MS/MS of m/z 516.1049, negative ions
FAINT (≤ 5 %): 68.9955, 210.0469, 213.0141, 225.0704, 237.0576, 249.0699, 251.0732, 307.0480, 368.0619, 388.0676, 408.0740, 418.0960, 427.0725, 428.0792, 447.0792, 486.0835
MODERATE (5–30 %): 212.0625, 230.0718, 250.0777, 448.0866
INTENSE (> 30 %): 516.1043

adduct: [M-H]-
formula: C25H14F7N5
smiles: Fc1ccccc1-c1nc2ccn(Cc3ccc(-c4ccc(C(F)(F)F)cc4C(F)(F)F)nn3)cc-2n1
name: Tegobuvir
instrument: Orbitrap ID-X
collision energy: merged NCE 20/60
